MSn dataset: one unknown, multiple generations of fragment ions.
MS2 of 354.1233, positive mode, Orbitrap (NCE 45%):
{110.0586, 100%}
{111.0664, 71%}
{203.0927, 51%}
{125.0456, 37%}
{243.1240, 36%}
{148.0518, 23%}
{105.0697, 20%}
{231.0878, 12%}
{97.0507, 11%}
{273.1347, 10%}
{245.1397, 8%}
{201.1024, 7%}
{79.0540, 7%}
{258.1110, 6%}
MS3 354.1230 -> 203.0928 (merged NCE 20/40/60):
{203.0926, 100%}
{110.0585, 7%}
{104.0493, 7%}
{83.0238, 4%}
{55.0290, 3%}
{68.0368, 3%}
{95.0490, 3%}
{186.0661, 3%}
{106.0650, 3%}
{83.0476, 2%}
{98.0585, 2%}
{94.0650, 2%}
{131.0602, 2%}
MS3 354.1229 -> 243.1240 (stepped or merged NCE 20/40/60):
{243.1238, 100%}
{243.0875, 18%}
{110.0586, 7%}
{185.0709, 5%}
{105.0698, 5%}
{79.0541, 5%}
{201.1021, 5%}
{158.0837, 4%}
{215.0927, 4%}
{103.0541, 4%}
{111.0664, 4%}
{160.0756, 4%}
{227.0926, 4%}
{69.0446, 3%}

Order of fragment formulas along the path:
C14H20N5O4S+ -(C4H9NO3S)-> C10H11N4O+
C14H20N5O4S+ -(CH5NO3S)-> C13H15N4O+
- What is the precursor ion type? [M+H]+
- Which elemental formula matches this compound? C14H19N5O4S
- Candidate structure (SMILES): COc1cc(C(C)C)c(Oc2cnc(N)nc2N)cc1S(N)(=O)=O
- What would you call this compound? Gefapixant
